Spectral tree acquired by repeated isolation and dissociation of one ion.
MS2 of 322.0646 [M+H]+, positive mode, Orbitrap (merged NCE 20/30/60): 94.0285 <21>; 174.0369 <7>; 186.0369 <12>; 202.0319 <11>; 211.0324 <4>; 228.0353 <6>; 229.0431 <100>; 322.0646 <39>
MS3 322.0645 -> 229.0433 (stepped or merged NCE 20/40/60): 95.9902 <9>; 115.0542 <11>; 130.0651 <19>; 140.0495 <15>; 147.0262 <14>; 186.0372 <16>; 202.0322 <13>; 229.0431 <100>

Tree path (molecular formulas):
C17H12N3O2S+ -(C5H3NO)-> C12H9N2OS+
{"formula": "C17H11N3O2S", "smiles": "O=c1c2cc(-c3ccccc3)sc2ncn1N=Cc1ccco1"}
